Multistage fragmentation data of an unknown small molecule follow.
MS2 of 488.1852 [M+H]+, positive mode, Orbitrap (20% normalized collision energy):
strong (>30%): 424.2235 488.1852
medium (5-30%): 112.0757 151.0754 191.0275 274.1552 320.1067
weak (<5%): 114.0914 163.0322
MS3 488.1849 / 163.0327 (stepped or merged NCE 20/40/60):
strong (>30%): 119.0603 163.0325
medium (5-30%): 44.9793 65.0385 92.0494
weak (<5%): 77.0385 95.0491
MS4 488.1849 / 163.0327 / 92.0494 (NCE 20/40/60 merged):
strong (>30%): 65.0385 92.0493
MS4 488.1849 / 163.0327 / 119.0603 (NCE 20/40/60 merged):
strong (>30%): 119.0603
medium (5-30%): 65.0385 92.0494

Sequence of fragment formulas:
C24H30N3O6S+, minus C16H23NO6 gives C8H7N2S+, minus C2HNS gives C6H6N+
C24H30N3O6S+, minus C16H23NO6 gives C8H7N2S+, minus CS gives C7H7N2+
FORMULA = C24H29N3O6S
SMILES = COc1cc(CS(=O)(=O)c2nc3ccccc3n2CC(=O)N2CC(C)OC(C)C2)cc(OC)c1
